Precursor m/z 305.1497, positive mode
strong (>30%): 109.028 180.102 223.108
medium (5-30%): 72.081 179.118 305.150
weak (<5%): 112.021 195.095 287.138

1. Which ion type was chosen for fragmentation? [M+H]+
2. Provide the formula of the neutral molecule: C16H20N2O4
3. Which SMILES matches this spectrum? Cc1occc1C(=O)NCCCCNC(=O)c1ccoc1C
4. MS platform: Orbitrap ID-X
5. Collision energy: NCE 20
